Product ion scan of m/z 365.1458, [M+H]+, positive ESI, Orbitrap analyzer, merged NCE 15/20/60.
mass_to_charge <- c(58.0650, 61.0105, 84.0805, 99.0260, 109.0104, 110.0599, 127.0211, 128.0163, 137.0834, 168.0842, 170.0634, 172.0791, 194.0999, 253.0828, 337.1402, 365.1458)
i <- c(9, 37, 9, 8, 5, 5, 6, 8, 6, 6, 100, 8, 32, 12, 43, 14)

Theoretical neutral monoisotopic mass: 364.1392
Formula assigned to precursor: C17H25N4OS2+
Top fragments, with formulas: 194.0999 C11H16NS+, 168.0842 C9H14NS+, 99.0260 C5H7S+, 84.0805 C5H10N+, 58.0650 C3H8N+
Fragment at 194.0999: C11H16NS+
Which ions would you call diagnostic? 84.0805 = tetrahydropyridinium (piperidine type)
Top-ranked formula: C17H24N4OS2
Calc. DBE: 8
Canonical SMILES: CCCc1nnsc1C(=O)NCCN1CCC(c2cccs2)CC1
